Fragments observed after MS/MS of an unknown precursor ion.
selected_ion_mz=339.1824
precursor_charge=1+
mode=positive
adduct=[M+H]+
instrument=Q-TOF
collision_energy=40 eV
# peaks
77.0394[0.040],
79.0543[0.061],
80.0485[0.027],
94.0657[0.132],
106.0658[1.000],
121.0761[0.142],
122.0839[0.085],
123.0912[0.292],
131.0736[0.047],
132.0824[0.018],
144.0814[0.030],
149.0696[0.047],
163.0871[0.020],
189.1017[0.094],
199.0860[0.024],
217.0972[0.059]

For [M+H]+ the neutral molecule weighs 339.1824 - 1.0073 = 338.1751.
Taking C19H22N4O2 from the 38 candidates at 10 ppm (+2.5 ppm error, RDBE 11).
Fragment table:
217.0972 C12H13N2O2+, loss of C7H10N2
189.1017 C11H13N2O+, loss of C8H10N2O
123.0912 C7H11N2+, loss of C12H12N2O2
122.0839 C7H10N2+, loss of C12H13N2O2
121.0761 C7H9N2+, loss of C12H14N2O2
106.0658 C7H8N+, loss of C12H15N3O2
94.0657 C6H8N+, loss of C13H15N3O2
Pretty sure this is (1R,2R)-N1,N2-bis[(3-methylpyridin-4-yl)methyl]cyclopropane-1,2-dicarboxamide, C19H22N4O2, SMILES Cc1cnccc1CNC(=O)C1CC1C(=O)NCc1ccncc1C.
